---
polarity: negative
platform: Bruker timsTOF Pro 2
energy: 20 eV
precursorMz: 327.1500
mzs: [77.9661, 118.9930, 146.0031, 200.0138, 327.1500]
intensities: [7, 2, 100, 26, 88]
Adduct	[M-H]-
Formula	C14H24N4O3S
Precursor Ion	C14H23N4O3S-
Fragments	200.0138 C6H6N3O3S-; 146.0031 C3H4N3O2S-; 77.9661 NO2S-
Groups	amide, sulfonamide, pyrazole
Smiles	CC(C)CCN(C(=O)CCn1cc(S(N)(=O)=O)cn1)C1CC1
